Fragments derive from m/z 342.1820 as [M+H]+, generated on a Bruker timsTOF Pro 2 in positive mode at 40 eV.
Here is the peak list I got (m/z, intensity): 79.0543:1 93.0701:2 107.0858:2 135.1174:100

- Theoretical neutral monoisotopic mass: 341.1739
- What's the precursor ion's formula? C19H24N3O3+
- What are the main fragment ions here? 135.1174 C10H15+
- Which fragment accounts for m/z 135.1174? C10H15+
- Loss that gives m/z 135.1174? C9H9N3O3
- Which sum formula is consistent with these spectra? C19H23N3O3
- how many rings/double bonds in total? 10
- Contained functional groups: ester; pyridine
- Deduced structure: O=C(OCCn1nc2ccccn2c1=O)C12CC3CC(CC(C3)C1)C2
